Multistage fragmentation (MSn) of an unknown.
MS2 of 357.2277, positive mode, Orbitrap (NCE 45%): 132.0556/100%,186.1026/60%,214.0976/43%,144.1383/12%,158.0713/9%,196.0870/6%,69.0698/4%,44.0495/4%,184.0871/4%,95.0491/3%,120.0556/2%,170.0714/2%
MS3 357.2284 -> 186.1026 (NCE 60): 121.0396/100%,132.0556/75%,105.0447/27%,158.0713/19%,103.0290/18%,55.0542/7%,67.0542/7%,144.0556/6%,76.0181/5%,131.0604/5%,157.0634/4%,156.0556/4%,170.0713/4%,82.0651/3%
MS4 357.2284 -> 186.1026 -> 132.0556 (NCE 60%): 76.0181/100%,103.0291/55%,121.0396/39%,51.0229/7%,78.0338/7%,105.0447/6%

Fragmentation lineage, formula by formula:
C20H29N4O2+ -(C9H17NO2)-> C11H12N3+ -(C4H6)-> C7H6N3+
PRECURSOR_TYPE: [M+H]+
Formula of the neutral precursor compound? C20H28N4O2
Putative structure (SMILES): O1CCCN(C(=O)C2CCN(c3ccc(C#N)cn3)CC2)CC1C(C)C
